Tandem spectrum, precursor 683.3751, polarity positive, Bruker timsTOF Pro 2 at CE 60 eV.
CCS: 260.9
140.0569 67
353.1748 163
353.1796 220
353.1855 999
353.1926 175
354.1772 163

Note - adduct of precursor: [2M+Na]+
Molecular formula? C19H26N2O3
